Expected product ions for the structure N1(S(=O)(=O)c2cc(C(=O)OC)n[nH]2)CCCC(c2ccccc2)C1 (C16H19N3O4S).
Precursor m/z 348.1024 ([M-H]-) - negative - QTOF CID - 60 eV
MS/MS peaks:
mz,intensity
64.0057,2
65.0139,100
77.9645,6
98.0229,2
124.0256,4
125.0350,8
140.0216,3
204.0097,9
CCS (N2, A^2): 194.1
